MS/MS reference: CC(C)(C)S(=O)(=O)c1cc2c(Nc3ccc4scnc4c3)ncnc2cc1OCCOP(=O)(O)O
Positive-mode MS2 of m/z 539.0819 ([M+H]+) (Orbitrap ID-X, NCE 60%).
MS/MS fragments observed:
m/z=98.9837 h=33
m/z=124.9994 h=100
m/z=264.0464 h=44
m/z=292.0415 h=100
m/z=293.0494 h=56
m/z=295.0108 h=50
m/z=316.0417 h=28
m/z=323.0059 h=44
